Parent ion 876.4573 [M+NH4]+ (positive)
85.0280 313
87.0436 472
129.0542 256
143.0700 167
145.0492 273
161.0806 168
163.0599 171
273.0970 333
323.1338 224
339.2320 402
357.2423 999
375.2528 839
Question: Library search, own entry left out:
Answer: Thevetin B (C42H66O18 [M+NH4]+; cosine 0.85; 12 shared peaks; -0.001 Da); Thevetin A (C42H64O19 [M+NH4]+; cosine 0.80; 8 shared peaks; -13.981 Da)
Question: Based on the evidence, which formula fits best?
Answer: C42H66O18
Question: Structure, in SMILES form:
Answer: COC1CC(OC2CCC3(C)C(CCC4C3CCC3(C)C(C5=CC(=O)OC5)C(O)CC43O)C2)OC(C)C1OC1OC(COC2OC(CO)C(O)C(O)C2O)C(O)C(O)C1O
Question: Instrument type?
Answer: Orbitrap ID-X
Question: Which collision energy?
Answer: 20% (normalized)
